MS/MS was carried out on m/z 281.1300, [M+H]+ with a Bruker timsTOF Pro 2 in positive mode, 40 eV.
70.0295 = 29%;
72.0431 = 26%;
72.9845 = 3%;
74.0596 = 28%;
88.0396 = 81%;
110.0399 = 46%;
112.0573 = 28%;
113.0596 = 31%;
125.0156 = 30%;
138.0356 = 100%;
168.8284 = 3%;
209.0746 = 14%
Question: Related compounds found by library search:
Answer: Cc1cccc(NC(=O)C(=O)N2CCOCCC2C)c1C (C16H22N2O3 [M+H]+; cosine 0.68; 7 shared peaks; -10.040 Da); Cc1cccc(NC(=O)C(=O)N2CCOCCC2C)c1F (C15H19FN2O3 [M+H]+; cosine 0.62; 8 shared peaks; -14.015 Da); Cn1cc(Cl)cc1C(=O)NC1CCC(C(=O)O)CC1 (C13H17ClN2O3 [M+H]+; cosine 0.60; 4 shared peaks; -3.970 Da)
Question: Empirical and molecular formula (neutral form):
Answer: C14H17FN2O3
Question: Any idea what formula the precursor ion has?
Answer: C14H18FN2O3+
Question: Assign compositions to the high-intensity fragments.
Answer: 138.0356 C7H5FNO+, 113.0596 C6H9O2+, 112.0573 C6H7FN+, 110.0399 C6H5FN+, 88.0396 C3H6NO2+, 74.0596 C3H8NO+, 72.0431 C3H6NO+, 70.0295 C3H4NO+
Question: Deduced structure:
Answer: CC1CCOCCN1C(=O)C(=O)Nc1cccc(F)c1
Question: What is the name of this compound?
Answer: N-(3-fluorophenyl)-2-(5-methyl-1,4-oxazepan-4-yl)-2-oxoacetamide
